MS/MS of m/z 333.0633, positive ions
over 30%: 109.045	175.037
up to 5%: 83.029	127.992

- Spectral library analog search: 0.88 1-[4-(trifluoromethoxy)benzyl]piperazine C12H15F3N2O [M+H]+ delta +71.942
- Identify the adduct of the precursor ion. [M+H]+
- Give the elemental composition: C12H11F3N4O2S
- Fragment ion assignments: 175.037 C8H6F3O+
- What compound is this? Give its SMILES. CN(Cc1ccccc1OC(F)(F)F)C(=O)Nc1nncs1
- Which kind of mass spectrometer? Bruker timsTOF Pro 2
- Collision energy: 40 eV
- CCS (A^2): 161.2
